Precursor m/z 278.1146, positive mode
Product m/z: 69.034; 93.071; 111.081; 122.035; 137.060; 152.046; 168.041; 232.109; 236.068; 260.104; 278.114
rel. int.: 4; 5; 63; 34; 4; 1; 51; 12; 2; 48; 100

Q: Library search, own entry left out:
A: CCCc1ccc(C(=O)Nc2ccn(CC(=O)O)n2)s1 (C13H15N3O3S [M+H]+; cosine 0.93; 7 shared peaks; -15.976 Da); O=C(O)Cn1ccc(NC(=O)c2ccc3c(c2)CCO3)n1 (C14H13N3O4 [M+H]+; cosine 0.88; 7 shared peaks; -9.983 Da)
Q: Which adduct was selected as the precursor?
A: [M+H]+
Q: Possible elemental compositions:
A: C13H15N3O4 (+3.9 ppm), C10H19ClF3NO2 (+6.1 ppm), C13H16ClN5 (-7.6 ppm), C10H19N3O4S (-8.3 ppm); 21 CHNOPSFCl formulas within 10 ppm
Q: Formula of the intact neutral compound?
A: C13H15N3O4
Q: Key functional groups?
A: carboxylic acid, amide, furan, pyrazole
Q: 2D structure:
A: CC(C)c1ccoc1C(=O)Nc1ccn(CC(=O)O)n1
Q: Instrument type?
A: Bruker timsTOF Pro 2
Q: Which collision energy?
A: 20 eV
Q: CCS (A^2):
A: 167.7
